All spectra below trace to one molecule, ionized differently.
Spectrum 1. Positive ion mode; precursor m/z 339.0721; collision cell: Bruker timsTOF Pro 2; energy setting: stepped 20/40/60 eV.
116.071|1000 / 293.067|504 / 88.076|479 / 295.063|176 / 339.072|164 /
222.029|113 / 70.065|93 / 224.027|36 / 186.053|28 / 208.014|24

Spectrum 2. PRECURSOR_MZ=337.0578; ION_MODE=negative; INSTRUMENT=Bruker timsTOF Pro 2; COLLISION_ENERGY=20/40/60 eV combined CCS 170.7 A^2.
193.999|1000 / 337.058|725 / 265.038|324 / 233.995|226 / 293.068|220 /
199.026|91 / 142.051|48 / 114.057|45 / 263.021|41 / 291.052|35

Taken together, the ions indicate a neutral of 338.0648 from 339.0721 as [M+H]+, 338.0651 from 337.0578 as [M-H]-.
{"formula": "C13H14ClF3N2O3", "fragments": "from the [M-H]- precursor, 293.068 C12H13ClF3N2O-, 233.995 C9H4ClF3NO-, 193.999 C7H4ClF3N-, 142.051 C6H8NO3-, 114.057 C5H8NO2-", "smiles": "CC(C(=O)O)N(C)CC(=O)Nc1ccc(Cl)c(C(F)(F)F)c1"}
